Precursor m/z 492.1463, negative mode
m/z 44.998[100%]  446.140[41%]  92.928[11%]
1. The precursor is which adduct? [M+HCOO]-
2. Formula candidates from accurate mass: C12H26ClN7O9 (+0.1 ppm), C23H27Cl2N3O2 (+0.1 ppm), C21H25F4NO3S (-2.3 ppm), C15H24ClFN9O2P (+4.0 ppm); 103 CHNOPSFCl formulas within 5 ppm
3. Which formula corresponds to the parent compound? C23H27Cl2N3O2
4. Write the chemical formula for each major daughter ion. 446.140 C23H26Cl2N3O2-
5. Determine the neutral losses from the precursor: CH2O2 (formic acid from the adduct) to 446.140
6. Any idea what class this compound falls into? Diazinanes / Piperazines
7. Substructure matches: lactam, tertiary amine, aniline nitrogen, benzene ring, piperazine, aryl chloride
8. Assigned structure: O=C1CCc2ccc(OCCCCN3CCN(c4cccc(Cl)c4Cl)CC3)cc2N1
9. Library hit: Aripiprazole
10. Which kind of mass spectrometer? Orbitrap ID-X
11. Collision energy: 20% (normalized)
